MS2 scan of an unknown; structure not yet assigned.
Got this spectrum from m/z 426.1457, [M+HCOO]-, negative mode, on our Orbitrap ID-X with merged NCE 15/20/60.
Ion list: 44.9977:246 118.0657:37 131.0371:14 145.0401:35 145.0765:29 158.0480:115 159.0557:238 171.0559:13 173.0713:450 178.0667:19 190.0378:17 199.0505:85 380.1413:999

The [M+HCOO]- assignment implies a neutral mass of 426.1457 - 44.9982 = 381.1475 Da.
51 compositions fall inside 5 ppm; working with C21H20FN3O3 (-3.6 ppm; RDBE 13).
Taking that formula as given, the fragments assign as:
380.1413 C21H19FN3O3-, loss of formic acid from the adduct (CH2O2)
199.0505 C11H7N2O2-, loss of C11H14FNO3
173.0713 C10H9N2O-, loss of C12H12FNO4
159.0557 C9H7N2O-, loss of C13H14FNO4
145.0401 C8H5N2O-, loss of C14H16FNO4
Result: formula C21H20FN3O3, SMILES COc1cc2c(cc1F)CCC2NC(=O)Cn1c(C)nc2ccccc2c1=O
